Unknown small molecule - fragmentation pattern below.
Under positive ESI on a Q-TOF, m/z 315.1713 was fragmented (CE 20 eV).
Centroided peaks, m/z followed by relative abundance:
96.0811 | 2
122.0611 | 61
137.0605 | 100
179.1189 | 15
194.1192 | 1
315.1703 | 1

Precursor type [M+H]+; M(neutral) = 315.1713 - 1.0073 = 314.1640 Da.
Formula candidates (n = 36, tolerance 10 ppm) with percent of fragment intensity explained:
C15H23FN2O4 -0.5 ppm, 100%
C11H22N8OS +0.9 ppm, 100%
C18H22N2O3 +3.1 ppm, 100%
C13H23ClN6O +5.8 ppm, 100%
Candidate C18H22N2O3 preferred (+3.1 ppm, RDBE 9); candidates such as C15H23FN2O4 achieve the same coverage only with more heteroatom kinds.
What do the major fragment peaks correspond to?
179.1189 C10H15N2O+, loss of C8H8O2
137.0605 C8H9O2+, loss of C10H14N2O
122.0611 C7H8NO+, loss of C11H15NO2
Output: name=N-cyclopropyl-N-[(4-hydroxy-3-methoxyphenyl)methyl]-3,5-dimethyl-1H-pyrrole-2-carboxamide; formula=C18H22N2O3; smiles=COc1cc(CN(C(=O)c2[nH]c(C)cc2C)C2CC2)ccc1O
